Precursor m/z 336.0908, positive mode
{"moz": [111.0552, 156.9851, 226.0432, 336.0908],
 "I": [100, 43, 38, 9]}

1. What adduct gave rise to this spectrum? [M+H]+
2. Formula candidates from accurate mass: C16H15ClFN3O2 (-0.5 ppm), C8H17Cl2F2N7O (-1.3 ppm), C18H14N3O2P (+3.5 ppm), C9H12ClF2N9O (+4.1 ppm); 35 CHNOPSFCl formulas within 5 ppm
3. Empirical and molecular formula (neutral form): C16H15ClFN3O2
4. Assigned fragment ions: 226.0432 C11H10ClFNO+, 156.9851 C7H3ClFO+, 111.0552 C5H7N2O+
5. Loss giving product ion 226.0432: C5H6N2O
6. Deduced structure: Cc1nccc(OC2CCN(C(=O)c3c(F)cccc3Cl)C2)n1
7. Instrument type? Orbitrap ID-X
8. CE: NCE 20%
